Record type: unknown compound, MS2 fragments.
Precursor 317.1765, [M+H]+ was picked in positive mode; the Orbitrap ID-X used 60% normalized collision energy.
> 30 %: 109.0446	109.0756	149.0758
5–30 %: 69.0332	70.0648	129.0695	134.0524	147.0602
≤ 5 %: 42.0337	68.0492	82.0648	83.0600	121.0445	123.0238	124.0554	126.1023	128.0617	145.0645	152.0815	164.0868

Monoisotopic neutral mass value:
316.1699
Fragment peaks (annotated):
149.0758 C10H10F+, 147.0602 C10H8F+, 134.0524 C9H7F+, 129.0695 C10H9+, 109.0756 C6H9N2+, 109.0446 C7H6F+, 70.0648 C4H8N+, 69.0332 C4H5O+
Which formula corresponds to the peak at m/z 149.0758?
C10H10F+
What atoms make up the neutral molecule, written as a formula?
C17H21FN4O
Resolved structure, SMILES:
Cn1cc(CCNC(=O)N2CCCC2c2ccc(F)cc2)cn1
